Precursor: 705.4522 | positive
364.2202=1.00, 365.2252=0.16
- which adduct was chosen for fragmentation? [2M+Na]+
- What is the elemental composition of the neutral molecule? C17H31N3O4
- Which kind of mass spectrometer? Bruker timsTOF Pro 2
- CE: 40 eV
- CCS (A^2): 266.1
